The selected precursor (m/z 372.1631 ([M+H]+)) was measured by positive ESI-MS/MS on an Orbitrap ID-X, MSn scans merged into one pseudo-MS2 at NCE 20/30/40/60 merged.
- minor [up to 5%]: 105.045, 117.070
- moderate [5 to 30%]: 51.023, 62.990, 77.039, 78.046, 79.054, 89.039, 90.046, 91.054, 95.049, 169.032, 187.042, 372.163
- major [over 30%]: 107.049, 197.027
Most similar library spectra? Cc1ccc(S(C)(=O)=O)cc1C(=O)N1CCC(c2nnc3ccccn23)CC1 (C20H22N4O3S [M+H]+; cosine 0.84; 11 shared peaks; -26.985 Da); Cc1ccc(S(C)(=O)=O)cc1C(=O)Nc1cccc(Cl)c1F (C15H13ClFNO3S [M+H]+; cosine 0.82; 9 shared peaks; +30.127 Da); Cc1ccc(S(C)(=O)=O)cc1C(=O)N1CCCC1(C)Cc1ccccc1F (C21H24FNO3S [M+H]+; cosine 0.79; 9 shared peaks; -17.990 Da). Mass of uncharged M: 371.1555. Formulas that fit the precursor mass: C21H25NO3S (+0.8 ppm), C14H19F6N5 (+3.7 ppm), C18H23F2NO5 (+3.8 ppm); 36 CHNOPSFCl formulas within 5 ppm. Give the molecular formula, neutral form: C21H25NO3S. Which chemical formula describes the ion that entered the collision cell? C21H26NO3S+. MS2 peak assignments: 197.027 C9H9O3S+, 169.032 C8H9O2S+, 107.049 C7H7O+, 95.049 C6H7O+, 91.054 C7H7+, 90.046 C7H6+, 89.039 C7H5+, 62.990 CH3OS+. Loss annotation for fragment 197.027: C12H17N. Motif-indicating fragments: 91.054 = benzyl/tropylium, 77.039 = phenyl. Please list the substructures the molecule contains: amide; sulfone; benzene ring; piperidine. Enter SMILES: C1CCC(Cc2ccccc2)N(C(=O)c2cc(S(C)(=O)=O)ccc2C)C1.
